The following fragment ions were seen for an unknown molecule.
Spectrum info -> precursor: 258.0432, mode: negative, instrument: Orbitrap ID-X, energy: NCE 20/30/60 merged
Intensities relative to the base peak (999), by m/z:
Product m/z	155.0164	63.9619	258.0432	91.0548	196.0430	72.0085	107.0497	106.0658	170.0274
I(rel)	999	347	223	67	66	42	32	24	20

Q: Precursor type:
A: [M-H]-
Q: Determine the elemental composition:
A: C10H13NO5S
Q: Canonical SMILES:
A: Cc1cccc(S(=O)(=O)NC(CO)C(=O)O)c1
